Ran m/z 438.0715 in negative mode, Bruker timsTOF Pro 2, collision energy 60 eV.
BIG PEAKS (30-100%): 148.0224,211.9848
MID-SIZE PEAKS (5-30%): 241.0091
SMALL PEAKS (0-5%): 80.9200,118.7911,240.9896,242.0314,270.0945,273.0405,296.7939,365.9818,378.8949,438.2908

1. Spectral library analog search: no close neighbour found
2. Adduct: [M+Cl]-
3. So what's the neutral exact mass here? 403.1024
4. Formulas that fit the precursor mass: C19H21N3O3S2 (-0.8 ppm), C16H16F3N3O6 (+7.4 ppm), C19H21F4NS2 (-7.6 ppm), C15H19ClFN5O5 (-9.4 ppm); 173 CHNOPSFCl formulas within 10 ppm
5. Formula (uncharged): C19H21N3O3S2
6. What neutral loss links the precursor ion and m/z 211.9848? C11H15ClN2O
7. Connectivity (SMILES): Cc1ccc(C)c(NC(=O)CN(C)S(=O)(=O)c2ccc3nc(C)sc3c2)c1
